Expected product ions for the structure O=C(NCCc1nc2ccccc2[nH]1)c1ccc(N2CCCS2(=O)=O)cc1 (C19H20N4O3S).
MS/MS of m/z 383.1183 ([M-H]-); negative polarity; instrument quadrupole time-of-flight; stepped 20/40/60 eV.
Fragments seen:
130.0534 7
131.0614 56
143.0615 8
291.1267 35
319.1572 2
383.1192 100
Ion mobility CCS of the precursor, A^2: 199.8
